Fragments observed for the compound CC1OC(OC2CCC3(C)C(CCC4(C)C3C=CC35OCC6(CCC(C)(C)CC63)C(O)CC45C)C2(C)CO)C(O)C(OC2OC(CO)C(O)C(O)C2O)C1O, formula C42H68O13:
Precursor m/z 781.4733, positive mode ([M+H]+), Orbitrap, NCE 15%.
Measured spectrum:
455.3543,"1.000" C30H47O3+
437.3439,"0.181" C30H45O2+
325.1152,"0.115" C12H21O10+
145.0500,"0.136" C6H9O4+
85.0282,"0.113" C4H5O2+
75.0441,"0.160" C3H7O2+
